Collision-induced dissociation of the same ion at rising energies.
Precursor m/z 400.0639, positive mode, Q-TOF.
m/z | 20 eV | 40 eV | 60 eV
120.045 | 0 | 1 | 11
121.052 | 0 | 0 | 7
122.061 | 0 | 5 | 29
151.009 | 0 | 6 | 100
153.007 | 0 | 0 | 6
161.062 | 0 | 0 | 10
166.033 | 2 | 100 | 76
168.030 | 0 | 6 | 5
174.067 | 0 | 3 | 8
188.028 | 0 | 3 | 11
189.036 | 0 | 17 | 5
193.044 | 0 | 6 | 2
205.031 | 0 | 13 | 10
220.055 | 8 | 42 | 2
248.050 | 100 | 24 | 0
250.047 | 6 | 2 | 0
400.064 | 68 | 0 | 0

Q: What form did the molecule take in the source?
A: [M+H]+
Q: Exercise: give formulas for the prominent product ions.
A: 220.055 C10H10N3OS+; 188.028 C9H6N3S+
Q: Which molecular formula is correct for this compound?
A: C18H14ClN5O2S
Q: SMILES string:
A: COc1ccccc1-n1cnnc1SCc1nc(-c2ccc(Cl)cc2)no1
Q: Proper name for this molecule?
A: 3-(4-chlorophenyl)-5-({[4-(2-methoxyphenyl)-4H-1,2,4-triazol-3-yl]sulfanyl}methyl)-1,2,4-oxadiazole
